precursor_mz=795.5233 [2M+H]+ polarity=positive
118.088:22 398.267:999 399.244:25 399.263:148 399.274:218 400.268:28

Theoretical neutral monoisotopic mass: 397.2590
Formula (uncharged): C21H31N7O
Which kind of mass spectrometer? Bruker timsTOF Pro 2
Energy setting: 20 eV
CCS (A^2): 280.4
